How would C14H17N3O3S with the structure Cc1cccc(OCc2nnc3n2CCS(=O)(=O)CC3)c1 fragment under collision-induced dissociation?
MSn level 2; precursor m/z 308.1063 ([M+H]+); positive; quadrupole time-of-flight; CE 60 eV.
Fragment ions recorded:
- Masse 78.034, Int. 4
- Masse 95.061, Int. 5
- Masse 96.056, Int. 5
- Masse 97.064, Int. 4
- Masse 110.071, Int. 5
- Masse 121.063, Int. 2
- Masse 122.071, Int. 13
- Masse 134.072, Int. 7
- Masse 136.087, Int. 100
CCS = 174.1
